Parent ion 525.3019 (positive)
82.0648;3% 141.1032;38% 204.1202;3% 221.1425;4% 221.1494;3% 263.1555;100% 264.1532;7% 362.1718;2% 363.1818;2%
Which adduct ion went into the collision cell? [2M+H]+
Assigned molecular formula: C15H19FN2O
Present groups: lactam; secondary amine; benzene ring; aryl fluoride
Give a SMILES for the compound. CC(NC1CC(=O)N(C2CC2)C1)c1cccc(F)c1
MS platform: Bruker timsTOF Pro 2
Which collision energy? 20 eV
Collision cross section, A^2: 221.9
